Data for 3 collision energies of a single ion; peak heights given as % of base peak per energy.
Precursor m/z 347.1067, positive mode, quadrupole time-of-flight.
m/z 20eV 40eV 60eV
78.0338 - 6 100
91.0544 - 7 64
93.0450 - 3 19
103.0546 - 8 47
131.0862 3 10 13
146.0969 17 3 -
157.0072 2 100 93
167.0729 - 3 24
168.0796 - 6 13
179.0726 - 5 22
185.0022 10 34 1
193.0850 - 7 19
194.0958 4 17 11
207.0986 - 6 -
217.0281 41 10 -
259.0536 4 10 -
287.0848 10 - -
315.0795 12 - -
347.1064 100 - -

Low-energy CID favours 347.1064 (C17H19N2O4S+), whereas high-energy CID favours 78.0338 (C5H4N+).
Adduct	[M+H]+
Formula	C17H18N2O4S
Smiles	COC(=O)c1ccc(S(=O)(=O)NCC2(c3ccccc3)CC2)cn1
